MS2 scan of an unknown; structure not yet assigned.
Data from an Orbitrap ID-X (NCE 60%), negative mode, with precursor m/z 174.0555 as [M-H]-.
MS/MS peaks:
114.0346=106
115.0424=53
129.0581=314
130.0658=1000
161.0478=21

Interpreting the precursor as [M-H]- gives M = 174.0555 + 1.0073, i.e. 175.0628 Da.
Got 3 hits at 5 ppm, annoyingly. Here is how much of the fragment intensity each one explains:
C5H10ClN5 +1.7 ppm, 0%
C10H9NO2 -3.2 ppm, 100%
C5H9F4NO +4.3 ppm, 0%
Peak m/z 130.0658 is consistent with C9H8N-, a subformula of C10H9NO2 but not of C5H10ClN5.
C10H9NO2 explains the most fragment signal, so it is taken as the formula (-3.2 ppm, 7 rings plus double bonds).
Major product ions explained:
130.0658 C9H8N-, loss of carbon dioxide (CO2)
129.0581 C9H7N-, loss of CHO2
115.0424 C8H5N-, loss of C2H3O2
114.0346 C8H4N-, loss of C2H4O2
Structure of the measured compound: 7-methyl-1H-indole-2-carboxylic acid, C10H9NO2, Cc1cccc2cc(C(=O)O)[nH]c12.
